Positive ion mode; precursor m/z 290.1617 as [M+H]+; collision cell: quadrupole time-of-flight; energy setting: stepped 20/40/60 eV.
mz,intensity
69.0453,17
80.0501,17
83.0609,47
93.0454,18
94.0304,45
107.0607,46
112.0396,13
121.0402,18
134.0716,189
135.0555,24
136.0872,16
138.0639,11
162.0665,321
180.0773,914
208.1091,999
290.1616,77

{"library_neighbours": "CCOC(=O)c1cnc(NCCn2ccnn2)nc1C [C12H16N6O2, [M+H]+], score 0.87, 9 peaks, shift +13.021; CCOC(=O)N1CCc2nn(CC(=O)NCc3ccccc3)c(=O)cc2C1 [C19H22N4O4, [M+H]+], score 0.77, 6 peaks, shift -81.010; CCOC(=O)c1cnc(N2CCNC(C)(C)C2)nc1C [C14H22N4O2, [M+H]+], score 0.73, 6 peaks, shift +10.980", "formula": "C14H19N5O2", "fragments": "208.1091 C10H14N3O2+, 180.0773 C8H10N3O2+, 162.0665 C8H8N3O+, 134.0716 C7H8N3+, 83.0609 C4H7N2+", "smiles": "O=C(OCC)c1cnc(NCCn2ccnc2C)nc1C"}
